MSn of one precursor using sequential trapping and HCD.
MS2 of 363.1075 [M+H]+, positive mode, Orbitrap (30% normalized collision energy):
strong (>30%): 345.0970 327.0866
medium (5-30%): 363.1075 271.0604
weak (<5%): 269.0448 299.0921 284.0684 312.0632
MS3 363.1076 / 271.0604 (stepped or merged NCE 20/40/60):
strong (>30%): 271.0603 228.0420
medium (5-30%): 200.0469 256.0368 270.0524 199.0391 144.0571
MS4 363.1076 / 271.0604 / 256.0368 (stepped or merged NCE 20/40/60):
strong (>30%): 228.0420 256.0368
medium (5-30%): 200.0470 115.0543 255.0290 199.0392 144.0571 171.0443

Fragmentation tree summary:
C18H19O8+, minus C3H8O3 gives C15H11O5+, minus CH3 gives C14H8O5+
Question: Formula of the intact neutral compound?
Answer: C18H18O8
Question: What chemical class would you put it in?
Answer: 1-benzopyrans
Question: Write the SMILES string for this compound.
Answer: COc1cc(O)c(C(CO)C(O)CO)c2oc3cccc(O)c3c(=O)c12
Question: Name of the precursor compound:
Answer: Secosterigmatocystin
